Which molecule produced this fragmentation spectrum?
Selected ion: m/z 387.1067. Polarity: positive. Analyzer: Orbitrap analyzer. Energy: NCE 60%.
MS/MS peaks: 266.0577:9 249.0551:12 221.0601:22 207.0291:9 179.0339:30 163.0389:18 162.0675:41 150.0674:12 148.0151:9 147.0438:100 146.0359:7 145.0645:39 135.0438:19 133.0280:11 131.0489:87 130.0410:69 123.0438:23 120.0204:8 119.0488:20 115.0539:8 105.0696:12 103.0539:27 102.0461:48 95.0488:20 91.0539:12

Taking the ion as [M+H]+, the neutral mass is 387.1067 - 1.0073 = 386.0994 Da.
Filtering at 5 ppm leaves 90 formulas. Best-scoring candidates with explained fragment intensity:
C14H19N4O7P +0.7 ppm, 100%
C18H20F2O5S -1.4 ppm, 100%
C20H18O8 -1.9 ppm, 100%
Candidate C20H18O8 preferred (-1.9 ppm, RDBE 12); candidates such as C14H19N4O7P achieve the same coverage only with more heteroatom kinds.
Fragment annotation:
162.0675 C10H10O2+, loss of C10H9O6
147.0438 C9H7O2+, loss of C11H12O6
131.0489 C9H7O+, loss of C11H12O7
130.0410 C9H6O+, loss of C11H13O7
102.0461 C8H6+, loss of C12H13O8
To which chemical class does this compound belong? Coumarinolignans
From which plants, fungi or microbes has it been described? Hibiscus taiwanensis, Brucea javanica, Jatropha multifida, Hibiscus syriacus and 8 more
Final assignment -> Cleomiscosin A, C20H18O8, COc1cc(C2Oc3c(OC)cc4ccc(=O)oc4c3OC2CO)ccc1O
